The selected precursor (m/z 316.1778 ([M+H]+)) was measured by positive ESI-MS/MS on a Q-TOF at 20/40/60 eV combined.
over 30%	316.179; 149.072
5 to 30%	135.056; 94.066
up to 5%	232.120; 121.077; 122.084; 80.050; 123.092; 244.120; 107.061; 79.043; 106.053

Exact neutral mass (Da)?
315.1695
Deduce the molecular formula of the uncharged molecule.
C16H21N5O2
Determine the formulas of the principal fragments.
232.120 C11H14N5O+; 149.072 C8H9N2O+; 135.056 C7H7N2O+; 122.084 C7H10N2+; 121.077 C7H9N2+
How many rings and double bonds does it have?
9
Structure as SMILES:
CN(C)c1ccc(C(=O)Nc2cnn(CC3CCCO3)c2)cn1
Compound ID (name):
6-(dimethylamino)-N-{1-[(oxolan-2-yl)methyl]-1H-pyrazol-4-yl}pyridine-3-carboxamide
